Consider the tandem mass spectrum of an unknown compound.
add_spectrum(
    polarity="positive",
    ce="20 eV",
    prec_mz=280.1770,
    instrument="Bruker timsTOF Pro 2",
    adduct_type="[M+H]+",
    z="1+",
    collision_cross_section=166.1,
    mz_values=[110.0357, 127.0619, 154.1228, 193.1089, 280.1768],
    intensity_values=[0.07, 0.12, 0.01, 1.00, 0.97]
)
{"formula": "C13H21N5O2", "smiles": "OC1CCN(C2CCCC2NC(=O)c2cnn(C)n2)C1", "name": "N-[(1R,2S)-2-(3-hydroxypyrrolidin-1-yl)cyclopentyl]-2-methyl-2H-1,2,3-triazole-4-carboxamide"}
